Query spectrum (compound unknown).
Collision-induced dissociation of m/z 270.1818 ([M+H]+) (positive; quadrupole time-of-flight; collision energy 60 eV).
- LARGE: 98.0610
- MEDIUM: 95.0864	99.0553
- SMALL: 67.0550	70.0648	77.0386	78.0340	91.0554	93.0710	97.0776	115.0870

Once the [M+H]+ adduct is accounted for, M = 270.1818 - 1.0073 = 269.1745 Da.
Of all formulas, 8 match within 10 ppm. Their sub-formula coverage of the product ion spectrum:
C10H24FN3O4 -2.1 ppm, 5%
C13H23N3O3 +2.2 ppm, 100%
C7H24N7O2P +6.0 ppm, 4%
C11H20FN7 -7.1 ppm, 35%
C13H23F4N -7.9 ppm, 3%
Peak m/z 98.0610 is consistent with C5H8NO+, a subformula of C13H23N3O3 but not of C11H20FN7.
Looks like C13H23N3O3 is the answer: fragments fit, +2.2 ppm, RDBE 4.
Consistent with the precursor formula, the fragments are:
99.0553 C4H7N2O+, loss of C9H17NO2
98.0610 C5H8NO+, loss of C8H16N2O2
95.0864 C7H11+, loss of C6H13N3O3
93.0710 C7H9+, loss of C6H15N3O3
77.0386 C6H5+, loss of C7H19N3O3
70.0648 C4H8N+, loss of C9H16N2O3; pyrrolinium (proline/pyrrolidine immonium)
Output: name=1-[(5,5-dimethyloxolan-2-yl)methyl]-3-[(3S)-1-methyl-5-oxopyrrolidin-3-yl]urea; formula=C13H23N3O3; smiles=CN1CC(NC(=O)NCC2CCC(C)(C)O2)CC1=O
